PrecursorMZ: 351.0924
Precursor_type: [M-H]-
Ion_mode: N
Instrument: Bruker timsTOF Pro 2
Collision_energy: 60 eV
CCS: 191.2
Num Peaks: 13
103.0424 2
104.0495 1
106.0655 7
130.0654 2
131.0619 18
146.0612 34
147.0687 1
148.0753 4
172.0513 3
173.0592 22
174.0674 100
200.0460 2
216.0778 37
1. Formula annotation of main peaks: 148.0753 C9H10NO-; 146.0612 C9H8NO-; 131.0619 C8H7N2-; 106.0655 C7H8N-
2. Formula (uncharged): C18H16N4O2S
3. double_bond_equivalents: 13
4. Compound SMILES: CC(=O)Nc1cc(C(=O)Nc2nc(-c3ccccc3)ns2)ccc1C
